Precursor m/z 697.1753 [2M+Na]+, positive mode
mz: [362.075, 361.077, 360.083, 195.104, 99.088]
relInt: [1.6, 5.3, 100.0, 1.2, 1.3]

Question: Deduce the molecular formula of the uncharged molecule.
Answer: C15H19N3O2S2
Question: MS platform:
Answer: Bruker timsTOF Pro 2
Question: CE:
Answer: 20/40/60 eV combined
